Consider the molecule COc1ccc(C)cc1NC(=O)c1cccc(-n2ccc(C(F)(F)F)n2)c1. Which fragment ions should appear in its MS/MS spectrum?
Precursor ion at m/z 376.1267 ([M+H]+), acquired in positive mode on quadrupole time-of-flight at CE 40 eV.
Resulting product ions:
+++, >30% at m/z 211.049	239.044.
++, 5-30% at m/z 191.043.
+, <5% at m/z 116.051	142.053	184.038.
Ion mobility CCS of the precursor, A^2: 188.5
